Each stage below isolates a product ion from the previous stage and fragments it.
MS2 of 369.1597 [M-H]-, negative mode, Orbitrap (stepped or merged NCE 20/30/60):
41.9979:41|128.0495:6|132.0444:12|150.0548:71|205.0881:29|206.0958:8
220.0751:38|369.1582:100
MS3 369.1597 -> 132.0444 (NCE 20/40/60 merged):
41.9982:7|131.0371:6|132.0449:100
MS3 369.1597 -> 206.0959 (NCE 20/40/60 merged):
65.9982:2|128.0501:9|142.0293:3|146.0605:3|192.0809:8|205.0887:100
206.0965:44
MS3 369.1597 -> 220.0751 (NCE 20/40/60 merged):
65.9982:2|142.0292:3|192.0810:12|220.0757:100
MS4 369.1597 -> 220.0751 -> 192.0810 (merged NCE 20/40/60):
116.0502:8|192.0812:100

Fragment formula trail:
C24H21N2O2- -(C9H11NO)-> C15H10NO- -(CO)-> C14H10N-
Composition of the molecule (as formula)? C24H22N2O2. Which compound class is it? Organoheterocyclic compounds > Indoles and derivatives. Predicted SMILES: COc1ccc(C(=O)NCC(c2ccccc2)c2c[nH]c3ccccc23)cc1.
